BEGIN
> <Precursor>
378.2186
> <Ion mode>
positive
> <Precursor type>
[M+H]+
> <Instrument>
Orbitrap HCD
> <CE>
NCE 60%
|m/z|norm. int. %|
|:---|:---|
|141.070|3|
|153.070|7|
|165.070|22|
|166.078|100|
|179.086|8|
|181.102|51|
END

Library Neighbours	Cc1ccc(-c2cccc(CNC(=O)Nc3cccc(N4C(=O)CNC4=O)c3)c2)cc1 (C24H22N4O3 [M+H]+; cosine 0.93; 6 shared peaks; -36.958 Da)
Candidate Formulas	C12H30ClF2N7O2 (-1.2 ppm), C23H27N3O2 (+2.6 ppm), C20H31ClF3N (+4.3 ppm); 24 CHNOPSFCl formulas within 5 ppm
Formula	C23H27N3O2
Fragments	181.102 C14H13+, 179.086 C14H11+, 166.078 C13H10+, 165.070 C13H9+, 153.070 C12H9+
Groups	methoxy; primary amine; secondary amine; benzene ring; pyridine
Smiles	NCCNCc1ccc(OCc2cccc(-c3ccccc3)c2C)nc1OC
